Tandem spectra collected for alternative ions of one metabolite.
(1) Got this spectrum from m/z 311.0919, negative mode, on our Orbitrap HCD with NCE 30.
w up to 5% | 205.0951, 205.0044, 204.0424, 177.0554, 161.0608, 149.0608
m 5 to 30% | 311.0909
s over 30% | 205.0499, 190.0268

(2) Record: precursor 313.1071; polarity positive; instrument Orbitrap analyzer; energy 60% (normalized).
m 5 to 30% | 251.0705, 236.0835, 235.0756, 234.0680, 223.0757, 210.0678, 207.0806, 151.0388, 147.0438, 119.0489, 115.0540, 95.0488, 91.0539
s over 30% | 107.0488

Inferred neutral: 312.0992 from 311.0919 as [M-H]-; 312.0998 from 313.1071 as [M+H]+
{"formula": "C18H16O5", "fragments": "from the [M-H]- precursor, 205.0499 C11H9O4-; 190.0268 C10H6O4-; 161.0608 C10H9O2-", "class": "Methoxyphenols", "smiles": "COc1ccc(C2=CC(=O)OC2Cc2ccc(O)cc2)c(O)c1", "name": "Puerol B"}
